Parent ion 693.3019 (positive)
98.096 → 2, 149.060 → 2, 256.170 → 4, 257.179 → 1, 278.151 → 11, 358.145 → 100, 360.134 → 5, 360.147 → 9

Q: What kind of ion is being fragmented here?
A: [2M+Na]+
Q: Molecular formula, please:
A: C18H25NO3S
Q: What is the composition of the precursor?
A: C36H50N2NaO6S2+
Q: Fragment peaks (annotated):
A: 358.145 C18H25NNaO3S+; 278.151 C17H21NNaO+; 256.170 C17H22NO+
Q: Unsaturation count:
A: 7
Q: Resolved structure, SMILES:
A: S(C)(=O)(=O)C1CCCC(NC(=O)C2CCCc3ccccc32)C1
Q: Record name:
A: N-(3-methanesulfonylcyclohexyl)-1,2,3,4-tetrahydronaphthalene-1-carboxamide
Q: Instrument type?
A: Bruker timsTOF Pro 2
Q: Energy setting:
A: 60 eV
Q: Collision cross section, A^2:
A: 258.4
